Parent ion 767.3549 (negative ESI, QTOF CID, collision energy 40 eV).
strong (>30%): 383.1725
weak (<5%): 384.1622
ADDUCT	[2M-H]-
FORMULA	C20H24N4O4
FRAGMENTS	383.1725 C20H23N4O4-
